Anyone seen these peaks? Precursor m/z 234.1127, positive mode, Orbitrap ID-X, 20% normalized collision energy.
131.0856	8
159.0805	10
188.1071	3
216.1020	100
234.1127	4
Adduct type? [M+H]+. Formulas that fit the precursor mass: C13H15NO3 (+1.0 ppm), C11H17F2NS (+1.9 ppm), C6H15N7OS (-2.0 ppm), C10H16FNO4 (-3.9 ppm), C8H16ClN5O (+4.7 ppm). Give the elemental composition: C13H15NO3. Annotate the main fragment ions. 216.1020 C13H14NO2+; 188.1071 C12H14NO+; 159.0805 C11H11O+; 131.0856 C10H11+. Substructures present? carboxylic acid; lactam; benzene ring. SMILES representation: CN1CCC(Cc2ccccc2)(C(=O)O)C1=O.
